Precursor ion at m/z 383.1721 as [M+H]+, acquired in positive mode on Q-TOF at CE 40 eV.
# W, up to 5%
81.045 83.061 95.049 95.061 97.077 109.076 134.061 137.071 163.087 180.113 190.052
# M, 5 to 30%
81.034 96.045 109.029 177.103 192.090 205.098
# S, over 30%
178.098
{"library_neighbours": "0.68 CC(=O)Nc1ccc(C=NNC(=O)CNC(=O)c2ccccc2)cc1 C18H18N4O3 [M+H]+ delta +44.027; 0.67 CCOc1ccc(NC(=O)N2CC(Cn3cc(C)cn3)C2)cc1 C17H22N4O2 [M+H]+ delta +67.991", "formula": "C20H22N4O4", "fragments": "192.090 C10H12N2O2+, 178.098 C9H12N3O+, 96.045 C5H6NO+", "rdbe": "12", "groups": "amide; tertiary amine; pyridine; piperazine; furan", "smiles": "Cc1cc(CN2CCN(C(=O)c3ccc(Cn4ccccc4=O)o3)CC2)on1"}
